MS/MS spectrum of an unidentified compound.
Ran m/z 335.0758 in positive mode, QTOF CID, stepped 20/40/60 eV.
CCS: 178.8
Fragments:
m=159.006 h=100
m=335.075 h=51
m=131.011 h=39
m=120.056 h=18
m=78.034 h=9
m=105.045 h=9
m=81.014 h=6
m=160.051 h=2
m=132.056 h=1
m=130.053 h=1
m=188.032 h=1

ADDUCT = [M+H]+
FORMULA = C15H9F3N4O2
SMILES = O=C(NCc1nc(-c2ccccn2)no1)c1cc(F)c(F)c(F)c1
